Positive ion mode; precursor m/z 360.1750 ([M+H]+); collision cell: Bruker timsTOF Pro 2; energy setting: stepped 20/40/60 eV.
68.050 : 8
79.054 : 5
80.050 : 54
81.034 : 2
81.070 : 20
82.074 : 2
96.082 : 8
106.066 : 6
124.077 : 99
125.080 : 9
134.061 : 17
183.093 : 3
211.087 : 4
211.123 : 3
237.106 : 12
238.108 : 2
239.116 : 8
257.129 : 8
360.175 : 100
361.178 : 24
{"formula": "C19H25N3O2S", "rdbe": "9", "smiles": "Cc1c(NC(=O)C2CC3CCC2N3)cccc1C(=O)N1CCSCC1"}
